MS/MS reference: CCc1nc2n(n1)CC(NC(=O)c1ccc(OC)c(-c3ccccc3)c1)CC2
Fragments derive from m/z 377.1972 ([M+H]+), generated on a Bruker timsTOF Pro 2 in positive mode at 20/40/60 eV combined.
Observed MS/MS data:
| m/z | rel. int. |
|---|---|
| 377.199 | 999 |
| 211.076 | 689 |
| 168.058 | 280 |
| 150.103 | 266 |
| 168.114 | 185 |
| 153.070 | 69 |
| 140.063 | 65 |
| 183.081 | 57 |
| 124.088 | 43 |
| 210.092 | 41 |
| 155.086 | 38 |
| 111.080 | 37 |
| 152.063 | 33 |
| 129.070 | 23 |
| 139.055 | 23 |
| 165.071 | 22 |
